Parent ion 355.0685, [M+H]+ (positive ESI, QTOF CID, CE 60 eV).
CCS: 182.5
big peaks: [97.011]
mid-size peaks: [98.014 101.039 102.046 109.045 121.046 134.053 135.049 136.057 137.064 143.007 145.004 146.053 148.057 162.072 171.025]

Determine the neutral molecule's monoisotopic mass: 354.0605
Which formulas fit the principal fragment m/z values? 148.057 C9H7FN+, 146.053 C10H7F+, 136.057 C8H7FN+
Anything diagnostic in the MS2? 109.045 = fluorobenzyl
Formula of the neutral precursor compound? C16H16ClFN2O2S
Functional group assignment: urea, benzene ring, morpholine, thiophene, aryl fluoride, aryl chloride
Annotated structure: C1COC(c2ccc(F)c(Cl)c2)CN1C(=O)NCc1ccsc1
